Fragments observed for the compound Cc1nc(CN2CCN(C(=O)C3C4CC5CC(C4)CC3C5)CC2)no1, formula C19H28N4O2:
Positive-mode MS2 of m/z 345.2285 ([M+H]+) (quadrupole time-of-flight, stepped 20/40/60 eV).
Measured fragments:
Product m/z	Relative intensity (%)	Annotation
77.0394	2.0
79.0550	3.4	C6H7+
93.0709	9.3	C7H9+
99.0925	18.0	C5H11N2+
107.0863	5.8	C8H11+
135.1177	100.0	C10H15+
183.1251	51.8	C8H15N4O+
261.1972	9.1	C16H25N2O+
345.2294	57.5	C19H29N4O2+
